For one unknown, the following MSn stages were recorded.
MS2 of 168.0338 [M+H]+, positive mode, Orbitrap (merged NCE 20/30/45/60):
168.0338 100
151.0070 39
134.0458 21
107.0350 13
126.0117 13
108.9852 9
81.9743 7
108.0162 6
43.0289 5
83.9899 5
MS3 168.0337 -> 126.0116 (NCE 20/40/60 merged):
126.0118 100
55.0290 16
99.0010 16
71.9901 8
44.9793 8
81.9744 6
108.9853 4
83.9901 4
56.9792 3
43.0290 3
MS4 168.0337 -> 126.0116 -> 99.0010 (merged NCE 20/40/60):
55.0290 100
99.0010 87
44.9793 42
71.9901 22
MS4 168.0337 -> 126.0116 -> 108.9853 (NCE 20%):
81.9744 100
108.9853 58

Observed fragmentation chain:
C5H6N5S+ -(CH2N2)-> C4H4N3S+ -(CHN)-> C3H3N2S+
C5H6N5S+ -(CH2N2)-> C4H4N3S+ -(H3N)-> C4HN2S+
Q: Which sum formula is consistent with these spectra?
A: C5H5N5S
Q: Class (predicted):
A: Imidazopyrimidines / Purines and purine derivatives
Q: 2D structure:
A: Nc1nc(S)c2[nH]cnc2n1
Q: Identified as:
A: 6-Thioguanine
Q: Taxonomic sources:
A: Paris polyphylla
